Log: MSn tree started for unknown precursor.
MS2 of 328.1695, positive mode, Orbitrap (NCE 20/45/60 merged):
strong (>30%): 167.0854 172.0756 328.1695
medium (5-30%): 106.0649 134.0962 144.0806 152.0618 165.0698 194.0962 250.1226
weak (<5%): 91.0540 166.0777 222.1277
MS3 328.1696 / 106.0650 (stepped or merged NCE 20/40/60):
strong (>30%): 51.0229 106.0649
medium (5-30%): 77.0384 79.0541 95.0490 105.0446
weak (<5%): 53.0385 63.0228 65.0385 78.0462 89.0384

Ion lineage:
C23H22NO+, minus C16H14O gives C7H8N+
{"adduct": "[M+H]+", "formula": "C23H21NO", "smiles": "O=C(C(c1ccccc1)c1ccccc1)N1CCCc2ccccc21"}
